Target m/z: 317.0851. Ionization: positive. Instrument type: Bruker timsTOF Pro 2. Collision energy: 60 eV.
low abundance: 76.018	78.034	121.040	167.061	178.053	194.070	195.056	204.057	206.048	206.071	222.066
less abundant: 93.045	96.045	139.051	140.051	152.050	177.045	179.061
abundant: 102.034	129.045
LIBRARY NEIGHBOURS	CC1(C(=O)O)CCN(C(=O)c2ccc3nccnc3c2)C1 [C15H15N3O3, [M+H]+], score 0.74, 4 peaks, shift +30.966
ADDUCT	[M+H]+
FORMULA	C15H10F2N4O2
FRAGMENTS	194.070 C12H8N3+, 139.051 C6H7N2O2+, 129.045 C8H5N2+, 121.040 C6H5N2O+, 96.045 C5H6NO+, 93.045 C5H5N2+, 78.034 C5H4N+, 76.018 C5H2N+
NAME	5-{[2-(difluoromethyl)quinazolin-4-yl]oxy}pyridine-3-carboxamide
SMILES	NC(=O)c1cncc(Oc2nc(C(F)F)nc3ccccc23)c1
